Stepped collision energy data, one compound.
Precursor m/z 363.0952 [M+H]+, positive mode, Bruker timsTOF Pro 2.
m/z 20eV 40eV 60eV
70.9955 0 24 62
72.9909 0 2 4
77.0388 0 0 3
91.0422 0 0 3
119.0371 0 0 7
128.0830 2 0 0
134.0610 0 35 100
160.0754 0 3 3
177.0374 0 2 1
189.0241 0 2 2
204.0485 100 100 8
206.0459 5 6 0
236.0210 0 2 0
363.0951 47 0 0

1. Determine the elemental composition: C16H18N4O2S2
2. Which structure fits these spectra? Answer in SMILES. COCCn1cnnc1SCc1csc(-c2cccc(OC)c2)n1
